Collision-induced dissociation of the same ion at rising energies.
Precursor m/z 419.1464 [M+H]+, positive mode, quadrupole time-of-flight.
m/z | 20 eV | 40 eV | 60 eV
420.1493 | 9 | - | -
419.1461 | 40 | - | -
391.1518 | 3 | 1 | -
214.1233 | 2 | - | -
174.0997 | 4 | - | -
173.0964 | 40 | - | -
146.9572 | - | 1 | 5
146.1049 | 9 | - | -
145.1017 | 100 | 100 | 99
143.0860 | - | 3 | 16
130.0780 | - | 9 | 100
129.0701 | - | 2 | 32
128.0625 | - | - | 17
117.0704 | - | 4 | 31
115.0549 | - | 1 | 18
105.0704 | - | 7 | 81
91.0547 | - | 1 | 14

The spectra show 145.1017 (C11H13+) as the strongest signal at low energy, with 130.0780 (C10H10+) taking its place at high energy.
{"formula": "C21H26N2O3S2", "name": "N-{1-[1-(3,5-dimethylphenyl)cyclopropanecarbonyl]piperidin-4-yl}thiophene-2-sulfonamide", "smiles": "Cc1cc(C)cc(C2(C(=O)N3CCC(NS(=O)(=O)c4cccs4)CC3)CC2)c1"}
